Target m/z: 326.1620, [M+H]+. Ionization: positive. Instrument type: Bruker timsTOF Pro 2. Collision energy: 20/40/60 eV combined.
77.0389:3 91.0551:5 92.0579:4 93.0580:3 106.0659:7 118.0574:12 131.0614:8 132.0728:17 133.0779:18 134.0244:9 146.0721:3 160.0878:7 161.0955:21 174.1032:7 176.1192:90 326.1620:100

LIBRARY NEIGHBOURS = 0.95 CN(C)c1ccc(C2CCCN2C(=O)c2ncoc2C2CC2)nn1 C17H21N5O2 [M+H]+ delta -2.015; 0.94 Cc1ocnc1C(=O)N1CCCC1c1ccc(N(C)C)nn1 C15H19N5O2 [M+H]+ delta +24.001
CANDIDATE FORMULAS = C14H20FN5O3 (-0.9 ppm), C15H24N3O3P (-2.5 ppm), C17H19N5O2 (+2.6 ppm), C14H23ClF3N3 (+4.5 ppm), C12H17F2N9 (-8.5 ppm); 31 CHNOPSFCl formulas within 10 ppm
FORMULA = C17H19N5O2
FRAGMENTS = 176.1192 C10H14N3+; 174.1032 C10H12N3+; 160.0878 C9H10N3+; 146.0721 C8H8N3+; 134.0244 C7H4NO2+; 133.0779 C8H9N2+; 131.0614 C8H7N2+; 106.0659 C7H8N+
SMILES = Cc1oc(C#N)cc1C(=O)N1CCCC1c1ccc(N(C)C)nn1
NAME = 4-{2-[6-(dimethylamino)pyridazin-3-yl]pyrrolidine-1-carbonyl}-5-methylfuran-2-carbonitrile
